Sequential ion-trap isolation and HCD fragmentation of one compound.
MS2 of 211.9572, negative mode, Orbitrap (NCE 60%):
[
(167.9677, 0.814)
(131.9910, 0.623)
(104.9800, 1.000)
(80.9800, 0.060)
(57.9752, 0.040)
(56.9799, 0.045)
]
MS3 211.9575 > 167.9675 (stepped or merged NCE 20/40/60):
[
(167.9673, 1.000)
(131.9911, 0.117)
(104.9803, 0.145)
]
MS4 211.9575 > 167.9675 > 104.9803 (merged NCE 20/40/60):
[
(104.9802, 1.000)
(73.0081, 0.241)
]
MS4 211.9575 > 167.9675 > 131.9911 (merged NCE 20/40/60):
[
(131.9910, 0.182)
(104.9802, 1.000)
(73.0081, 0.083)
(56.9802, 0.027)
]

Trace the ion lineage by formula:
C8H3ClNO2S- -(CO2)-> C7H3ClNS- -(ClH)-> C7H2NS-
ADDUCT: [M-H]-
FORMULA: C8H4ClNO2S
SMILES: O=C(O)c1csc2ncc(Cl)cc12
NAME: 5-chlorothieno[2,3-b]pyridine-3-carboxylic acid
